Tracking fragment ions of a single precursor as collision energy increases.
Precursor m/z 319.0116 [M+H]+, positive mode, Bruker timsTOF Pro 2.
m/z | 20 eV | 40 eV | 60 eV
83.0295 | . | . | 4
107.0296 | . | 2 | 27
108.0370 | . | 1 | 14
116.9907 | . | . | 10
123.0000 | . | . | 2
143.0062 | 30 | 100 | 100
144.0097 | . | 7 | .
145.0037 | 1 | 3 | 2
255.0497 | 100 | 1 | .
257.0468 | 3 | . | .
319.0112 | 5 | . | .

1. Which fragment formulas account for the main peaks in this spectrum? 143.0062 C7H5ClF+; 108.0370 C7H5F+; 107.0296 C7H4F+
2. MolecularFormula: C12H9ClF2N2O2S
3. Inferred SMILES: O=S(=O)(Cc1ccc(F)c(Cl)c1)Nc1ccncc1F
